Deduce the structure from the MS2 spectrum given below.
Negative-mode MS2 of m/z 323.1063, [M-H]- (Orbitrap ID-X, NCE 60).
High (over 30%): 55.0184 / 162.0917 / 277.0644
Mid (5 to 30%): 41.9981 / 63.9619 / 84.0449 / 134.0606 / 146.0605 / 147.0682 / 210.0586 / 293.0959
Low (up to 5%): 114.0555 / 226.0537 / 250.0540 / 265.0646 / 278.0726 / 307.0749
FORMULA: C15H20N2O4S
GROUPS: amide; aniline nitrogen; sulfonamide; benzene ring
SMILES: S(=O)(=O)(NC(=O)C1(C)COC1)c1ccc2c(c1)N(C)CCC2
